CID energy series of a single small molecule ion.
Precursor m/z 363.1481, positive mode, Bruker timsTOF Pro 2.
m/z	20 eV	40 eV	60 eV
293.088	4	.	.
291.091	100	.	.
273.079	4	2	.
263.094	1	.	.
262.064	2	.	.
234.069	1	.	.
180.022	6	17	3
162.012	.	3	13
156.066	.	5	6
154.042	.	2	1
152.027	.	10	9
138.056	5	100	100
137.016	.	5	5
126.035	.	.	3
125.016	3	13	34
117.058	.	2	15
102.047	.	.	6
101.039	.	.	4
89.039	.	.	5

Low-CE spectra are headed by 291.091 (C15H16ClN2O2+); high-CE spectra are headed by 138.056 (C7H8NO2+).
Question: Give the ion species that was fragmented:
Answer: [M+H]+
Question: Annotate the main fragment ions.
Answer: 291.091 C15H16ClN2O2+; 180.022 C9H7ClNO+; 162.012 C9H5ClN+; 138.056 C7H8NO2+; 125.016 C7H6Cl+; 117.058 C8H7N+
Question: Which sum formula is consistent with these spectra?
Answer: C19H23ClN2O3
Question: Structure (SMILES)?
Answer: CC(C)c1cc(C(=O)N2CC(c3ccccc3Cl)OCC2(C)C)no1
